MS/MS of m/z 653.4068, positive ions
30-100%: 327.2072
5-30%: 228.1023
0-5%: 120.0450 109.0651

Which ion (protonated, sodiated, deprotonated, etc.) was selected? [2M+H]+
MolecularFormula: C20H26N2O2
Proposed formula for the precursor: C40H53N4O4+
List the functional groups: amide, aniline nitrogen, benzene ring, piperidine, furan
Proposed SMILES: CCc1ccc(CNc2ccc(C(=O)N3CCCCC3C)cc2)o1
Instrument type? Bruker timsTOF Pro 2
Collision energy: 40 eV
CCS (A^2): 262.6
